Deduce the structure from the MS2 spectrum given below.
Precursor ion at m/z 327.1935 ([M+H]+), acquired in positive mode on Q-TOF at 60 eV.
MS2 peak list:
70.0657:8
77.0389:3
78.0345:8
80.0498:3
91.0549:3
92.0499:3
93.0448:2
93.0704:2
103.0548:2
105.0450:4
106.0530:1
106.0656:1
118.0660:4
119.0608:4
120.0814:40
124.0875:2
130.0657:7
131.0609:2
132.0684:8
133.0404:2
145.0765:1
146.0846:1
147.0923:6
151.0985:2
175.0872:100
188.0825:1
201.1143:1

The [M+H]+ assignment implies a neutral mass of 327.1935 - 1.0073 = 326.1862 Da.
33 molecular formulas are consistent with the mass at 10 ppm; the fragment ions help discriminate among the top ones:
C14H23FN6O2 -1.3 ppm, 99%
C17H22N6O +2.2 ppm, 100%
C15H27N4O2P -2.9 ppm, 99%
C14H26N6OS -8.1 ppm, 99%
Equal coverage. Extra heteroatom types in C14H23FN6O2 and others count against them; C17H22N6O stands (+2.2 ppm, RDBE 10).
Formulas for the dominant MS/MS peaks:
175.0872 C10H11N2O+, loss of C7H12N4
147.0923 C9H11N2+, loss of C8H12N4O
132.0684 C8H8N2+, loss of C9H15N4O
130.0657 C9H8N+, loss of C8H15N5O
105.0450 C6H5N2+, loss of C11H18N4O
78.0345 C5H4N+, loss of C12H19N5O
70.0657 C4H8N+, loss of C13H15N5O; pyrrolinium (proline/pyrrolidine immonium)
Explained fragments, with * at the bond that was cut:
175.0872 *C(=O)c1ccc(N2CCCC2)nc1
147.0923 *c1ccc(N2CCCC2)nc1
78.0345 *c1ccc(*)nc1
70.0657 *N1CCCC1
Identified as 5-{3-ethyl-5H,6H,7H,8H-[1,2,4]triazolo[4,3-a]pyrazine-7-carbonyl}-2-(pyrrolidin-1-yl)pyridine (C17H22N6O); SMILES: CCc1nnc2n1CCN(C(=O)c1ccc(N3CCCC3)nc1)C2
